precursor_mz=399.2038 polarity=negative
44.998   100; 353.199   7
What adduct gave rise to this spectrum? [M+HCOO]-
Uncharged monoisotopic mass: 354.2056
Assigned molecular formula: C20H26N4O2
Assign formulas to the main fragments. 353.199 C20H25N4O2-
What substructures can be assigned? amide; methoxy; benzene ring; piperidine
Candidate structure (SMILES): O(C)c1ccc(C(CC)C(=O)NC2CCCN(c3cccnn3)C2)cc1
Instrument: Orbitrap ID-X
Which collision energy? NCE 15/20/60 merged
